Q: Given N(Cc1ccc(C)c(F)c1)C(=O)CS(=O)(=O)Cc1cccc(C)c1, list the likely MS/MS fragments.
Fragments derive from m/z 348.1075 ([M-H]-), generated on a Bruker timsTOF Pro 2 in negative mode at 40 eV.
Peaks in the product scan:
63.963 1.00 [O2S-], 77.978 0.46 [CH2O2S-], 178.067 0.29 [C10H9FNO-], 168.023 0.19, 141.013 0.12, 119.085 0.12, 183.047 0.08, 183.050 0.07, 119.087 0.05, 183.052 0.04, 141.026 0.03, 176.053 0.02.
